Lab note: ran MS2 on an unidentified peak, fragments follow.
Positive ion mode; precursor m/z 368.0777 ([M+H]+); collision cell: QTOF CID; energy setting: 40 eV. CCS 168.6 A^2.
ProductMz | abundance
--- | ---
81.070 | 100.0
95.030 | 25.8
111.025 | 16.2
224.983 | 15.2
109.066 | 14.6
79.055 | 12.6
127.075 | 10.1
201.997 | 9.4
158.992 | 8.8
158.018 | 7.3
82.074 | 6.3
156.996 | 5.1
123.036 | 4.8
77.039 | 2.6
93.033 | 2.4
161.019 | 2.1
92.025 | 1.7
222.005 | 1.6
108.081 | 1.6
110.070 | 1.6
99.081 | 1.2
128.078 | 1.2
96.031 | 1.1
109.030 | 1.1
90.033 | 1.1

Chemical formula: C14H16F3NO5S. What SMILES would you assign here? O=C(O)C1CCC(NS(=O)(=O)c2ccccc2OC(F)(F)F)CC1. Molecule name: 4-[2-(trifluoromethoxy)benzenesulfonamido]cyclohexane-1-carboxylic acid.
